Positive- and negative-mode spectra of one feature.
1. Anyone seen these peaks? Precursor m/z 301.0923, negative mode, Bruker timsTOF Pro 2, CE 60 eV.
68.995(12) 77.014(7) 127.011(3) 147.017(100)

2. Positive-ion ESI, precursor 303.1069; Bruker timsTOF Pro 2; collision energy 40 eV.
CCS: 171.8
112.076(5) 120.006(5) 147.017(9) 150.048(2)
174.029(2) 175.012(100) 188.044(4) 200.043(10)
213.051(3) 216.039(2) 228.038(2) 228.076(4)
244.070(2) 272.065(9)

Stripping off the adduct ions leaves 302.0996 from 301.0923 as [M-H]-; 302.0996 from 303.1069 as [M+H]+.
Q: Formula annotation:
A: C12H13F3N4O2
Q: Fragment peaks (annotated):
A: from the [M-H]- precursor, 147.017 C5H2F3N2-, 77.014 C4HN2-, 68.995 CF3-
Q: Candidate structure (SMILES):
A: CN1CC(NC(=O)c2cnc(C(F)(F)F)nc2)CCC1=O
